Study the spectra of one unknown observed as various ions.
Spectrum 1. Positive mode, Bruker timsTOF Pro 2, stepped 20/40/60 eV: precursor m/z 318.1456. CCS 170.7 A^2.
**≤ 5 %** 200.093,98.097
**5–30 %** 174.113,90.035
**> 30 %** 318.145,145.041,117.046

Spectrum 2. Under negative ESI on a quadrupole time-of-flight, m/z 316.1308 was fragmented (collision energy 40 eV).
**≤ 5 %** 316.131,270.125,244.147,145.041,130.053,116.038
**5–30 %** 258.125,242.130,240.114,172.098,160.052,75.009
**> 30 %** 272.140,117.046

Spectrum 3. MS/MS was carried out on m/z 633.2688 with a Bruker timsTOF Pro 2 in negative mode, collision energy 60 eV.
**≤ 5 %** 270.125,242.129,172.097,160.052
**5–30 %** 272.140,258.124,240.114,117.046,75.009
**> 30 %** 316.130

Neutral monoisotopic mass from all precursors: 317.1383 from 318.1456 as [M+H]+; 317.1381 from 316.1308 as [M-H]-; 317.1380 from 633.2688 as [2M-H]-.
{"formula": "C16H19N3O4", "fragments": "from the [M-H]- precursor, 272.140 C15H18N3O2-, 258.125 C14H16N3O2-, 240.114 C14H14N3O-, 160.052 C8H6N3O-, 117.046 C7H5N2-", "smiles": "O=C(O)COCC1CCN(C(=O)c2cc3cccnc3[nH]2)CC1"}
